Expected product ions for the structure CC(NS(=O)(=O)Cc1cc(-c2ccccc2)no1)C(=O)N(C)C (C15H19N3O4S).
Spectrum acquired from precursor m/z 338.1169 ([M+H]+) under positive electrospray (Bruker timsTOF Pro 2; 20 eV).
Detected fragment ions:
dominant [over 30%]: m/z 117.1030 222.0227
intermediate [5 to 30%]: m/z 123.0921 158.0608 201.1031 338.1170
minor [up to 5%]: m/z 111.0927 174.0548
Ion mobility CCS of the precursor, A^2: 175.3
